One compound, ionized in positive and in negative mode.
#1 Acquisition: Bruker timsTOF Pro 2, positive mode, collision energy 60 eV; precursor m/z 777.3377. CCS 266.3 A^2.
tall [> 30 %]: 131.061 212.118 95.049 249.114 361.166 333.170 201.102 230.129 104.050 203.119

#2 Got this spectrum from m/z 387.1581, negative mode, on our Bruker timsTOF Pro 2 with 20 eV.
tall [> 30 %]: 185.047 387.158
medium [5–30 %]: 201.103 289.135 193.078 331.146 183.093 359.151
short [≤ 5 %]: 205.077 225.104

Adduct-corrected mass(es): 388.1652 from 777.3377 as [2M+H]+, 388.1654 from 387.1581 as [M-H]-.
What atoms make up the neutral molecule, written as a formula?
C21H20N6O2
Fragment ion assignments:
from the [M-H]- precursor, 359.151 C21H19N4O2-; 201.103 C12H13N2O-; 185.047 C9H5N4O-; 183.093 C12H11N2-
Proposed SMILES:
O=C(Cn1nnc(-c2ccccc2)n1)N1c2ccccc2NC(=O)C12CCCC2
